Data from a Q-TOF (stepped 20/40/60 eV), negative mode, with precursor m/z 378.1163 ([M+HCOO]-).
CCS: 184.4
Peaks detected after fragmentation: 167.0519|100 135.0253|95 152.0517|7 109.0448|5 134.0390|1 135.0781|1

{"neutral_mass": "333.1176", "formula": "C18H17F2NO3", "smiles": "COC(=O)C(CNC(=O)Cc1cccc(F)c1)c1ccc(F)cc1", "name": "methyl 2-(4-fluorophenyl)-3-[2-(3-fluorophenyl)acetamido]propanoate"}
